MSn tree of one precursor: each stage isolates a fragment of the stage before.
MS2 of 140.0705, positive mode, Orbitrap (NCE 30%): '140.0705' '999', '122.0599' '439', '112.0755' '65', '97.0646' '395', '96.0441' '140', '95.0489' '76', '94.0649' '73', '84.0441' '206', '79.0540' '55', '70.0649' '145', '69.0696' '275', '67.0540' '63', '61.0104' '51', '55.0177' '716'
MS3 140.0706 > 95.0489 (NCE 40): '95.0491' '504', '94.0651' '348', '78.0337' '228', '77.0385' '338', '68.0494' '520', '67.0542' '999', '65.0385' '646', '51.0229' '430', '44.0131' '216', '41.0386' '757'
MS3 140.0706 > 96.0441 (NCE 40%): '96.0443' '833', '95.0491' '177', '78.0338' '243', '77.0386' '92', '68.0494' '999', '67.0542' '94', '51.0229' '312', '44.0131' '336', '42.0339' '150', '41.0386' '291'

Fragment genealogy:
C7H10NO2+ -(CH3NO)-> C6H7O+
C7H10NO2+ -(C2H4O)-> C5H6NO+
{"adduct": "[M+H]+", "formula": "C7H9NO2", "smiles": "O=C1CCC2CCC(=O)N12", "name": "Rolziracetam"}
